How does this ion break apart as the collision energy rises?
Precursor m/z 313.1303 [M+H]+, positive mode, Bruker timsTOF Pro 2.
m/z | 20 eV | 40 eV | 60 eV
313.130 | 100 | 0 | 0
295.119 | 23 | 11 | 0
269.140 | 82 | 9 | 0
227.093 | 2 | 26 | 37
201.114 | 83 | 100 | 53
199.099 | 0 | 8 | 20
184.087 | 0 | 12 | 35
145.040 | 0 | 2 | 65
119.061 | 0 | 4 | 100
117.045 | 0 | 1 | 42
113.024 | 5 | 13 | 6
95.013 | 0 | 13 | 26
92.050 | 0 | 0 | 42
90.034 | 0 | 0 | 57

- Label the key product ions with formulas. 295.119 C16H15N4O2+; 269.140 C15H17N4O+; 227.093 C12H11N4O+; 201.114 C11H13N4+; 199.099 C11H11N4+; 184.087 C11H10N3+; 113.024 C5H5O3+; 95.013 C5H3O2+
- What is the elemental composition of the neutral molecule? C16H16N4O3
- SMILES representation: O=C(O)C1(C(=O)Nc2cccc(-c3nc(C4CC4)n[nH]3)c2)CC1
